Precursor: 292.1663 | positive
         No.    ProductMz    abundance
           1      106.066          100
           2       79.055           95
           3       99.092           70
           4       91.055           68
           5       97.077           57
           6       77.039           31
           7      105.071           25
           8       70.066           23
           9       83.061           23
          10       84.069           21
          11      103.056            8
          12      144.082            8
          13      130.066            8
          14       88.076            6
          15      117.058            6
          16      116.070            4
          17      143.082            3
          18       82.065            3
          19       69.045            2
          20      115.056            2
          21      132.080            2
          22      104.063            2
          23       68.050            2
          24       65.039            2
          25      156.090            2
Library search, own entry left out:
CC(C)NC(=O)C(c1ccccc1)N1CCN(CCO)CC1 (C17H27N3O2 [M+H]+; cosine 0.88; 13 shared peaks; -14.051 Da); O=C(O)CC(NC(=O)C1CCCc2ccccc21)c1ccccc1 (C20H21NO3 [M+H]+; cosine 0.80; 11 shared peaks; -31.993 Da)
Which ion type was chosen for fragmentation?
[M+H]+
Mass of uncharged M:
291.1583
Deduce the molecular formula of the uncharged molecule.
C15H21N3O3
Resolved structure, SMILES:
COC(=O)CN1CCN(C(C(N)=O)c2ccccc2)CC1
What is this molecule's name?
methyl 2-{4-[carbamoyl(phenyl)methyl]piperazin-1-yl}acetate
Instrument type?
Bruker timsTOF Pro 2
Energy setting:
60 eV
CCS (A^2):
168.2
